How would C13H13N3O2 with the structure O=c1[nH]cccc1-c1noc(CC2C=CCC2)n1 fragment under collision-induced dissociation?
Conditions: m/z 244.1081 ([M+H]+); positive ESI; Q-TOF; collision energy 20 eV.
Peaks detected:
mass:67.055 | relInt:16 | label:C5H7+; mass:96.081 | relInt:3; mass:109.066 | relInt:2; mass:121.040 | relInt:2 | label:C6H5N2O+; mass:136.051 | relInt:100 | label:C6H6N3O+; mass:173.072 | relInt:2; mass:178.062 | relInt:4 | label:C8H8N3O2+; mass:200.119 | relInt:6 | label:C12H14N3+; mass:201.101 | relInt:3; mass:216.114 | relInt:8 | label:C12H14N3O+; mass:244.109 | relInt:59 | label:C13H14N3O2+
CCS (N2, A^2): 154.9
